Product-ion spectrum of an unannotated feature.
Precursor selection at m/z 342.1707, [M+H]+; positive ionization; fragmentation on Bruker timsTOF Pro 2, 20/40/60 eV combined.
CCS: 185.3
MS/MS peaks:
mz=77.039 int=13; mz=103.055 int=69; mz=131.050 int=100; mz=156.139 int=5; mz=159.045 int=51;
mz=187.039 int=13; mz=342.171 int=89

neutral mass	341.1627
precursor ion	C20H24NO4+
fragments	187.039 C11H7O3+, 159.045 C10H7O2+, 156.139 C9H18NO+, 131.050 C9H7O+, 103.055 C8H7+, 77.039 C6H5+
diagnostic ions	77.039 = phenyl
formula	C20H23NO4
groups	amide; benzene ring; piperidine
smiles	Cc1c(C(=O)N2CCC(C3CCOC3)CC2)oc(=O)c2ccccc12
